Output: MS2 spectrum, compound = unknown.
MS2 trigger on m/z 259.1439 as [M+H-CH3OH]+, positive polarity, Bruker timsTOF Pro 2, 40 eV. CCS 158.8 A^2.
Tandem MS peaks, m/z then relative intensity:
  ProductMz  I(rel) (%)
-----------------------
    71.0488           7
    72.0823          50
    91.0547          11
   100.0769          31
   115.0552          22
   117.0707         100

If [M+H-CH3OH]+ is correct, the neutral compound is 259.1439 + 31.0189 = 290.1628 Da.
Formula: C16H22N2O3, -0.7 ppm, RDBE 7 (one of 14 candidates at 10 ppm).
Main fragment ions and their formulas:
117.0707 C9H9+, loss of C6H10N2O2
115.0552 C9H7+, loss of C6H12N2O2
100.0769 C5H10NO+, loss of C10H9NO
91.0547 C7H7+, loss of C8H12N2O2; benzyl/tropylium
72.0823 C4H10N+, loss of C11H9NO2
Structure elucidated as COC(=O)C(C)(C)CNC(=O)NC1Cc2ccccc2C1; its formula is C16H22N2O3.
